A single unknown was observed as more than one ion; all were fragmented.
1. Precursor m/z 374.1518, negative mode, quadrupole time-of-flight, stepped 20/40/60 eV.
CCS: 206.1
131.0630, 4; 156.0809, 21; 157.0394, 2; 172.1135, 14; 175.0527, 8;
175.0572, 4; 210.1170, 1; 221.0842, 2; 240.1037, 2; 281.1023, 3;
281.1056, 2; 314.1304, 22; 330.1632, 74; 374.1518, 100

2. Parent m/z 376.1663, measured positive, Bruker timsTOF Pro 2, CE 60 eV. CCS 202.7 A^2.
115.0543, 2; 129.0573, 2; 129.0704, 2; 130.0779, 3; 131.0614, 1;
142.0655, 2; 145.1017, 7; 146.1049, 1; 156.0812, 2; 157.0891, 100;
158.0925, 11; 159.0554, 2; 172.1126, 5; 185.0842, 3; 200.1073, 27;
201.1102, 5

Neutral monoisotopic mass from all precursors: 375.1591 from 374.1518 as [M-H]-; 375.1590 from 376.1663 as [M+H]+.
FORMULA: C22H21N3O3
FRAGMENTS: from the [M-H]- precursor, 330.1632 C21H20N3O-, 314.1304 C20H16N3O-, 175.0527 C9H7N2O2-, 172.1135 C12H14N-, 156.0809 C11H10N-
SMILES: CC(C)(C)c1ccc2cc(C(=O)OCc3cc(=O)n4ccccc4n3)[nH]c2c1
NAME: {4-oxo-4H-pyrido[1,2-a]pyrimidin-2-yl}methyl 6-tert-butyl-1H-indole-2-carboxylate
